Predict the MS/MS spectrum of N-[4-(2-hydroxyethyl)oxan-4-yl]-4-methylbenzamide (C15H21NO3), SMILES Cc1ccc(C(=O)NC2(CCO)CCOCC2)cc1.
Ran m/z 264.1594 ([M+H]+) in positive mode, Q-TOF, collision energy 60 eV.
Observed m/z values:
large, 30-100%: m/z 91.0549 [C7H7+]
medium, 5-30%: m/z 119.0498 [C8H7O+], 93.0703 [C7H9+], 77.0394 [C6H5+]
small, 0-5%: m/z 81.0711 [C6H9+], 79.0554 [C6H7+]
Ion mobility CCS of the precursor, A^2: 158.6
